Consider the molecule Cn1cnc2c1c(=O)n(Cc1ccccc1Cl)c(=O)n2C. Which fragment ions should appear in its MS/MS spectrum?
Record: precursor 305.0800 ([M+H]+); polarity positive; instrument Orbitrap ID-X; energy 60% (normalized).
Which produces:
[125.015, 100] = C7H6Cl+; [138.066, 21]; [110.071, 11]
[42.034, 7]; [69.044, 6]; [83.060, 5]
[96.044, 5]; [79.041, 4]
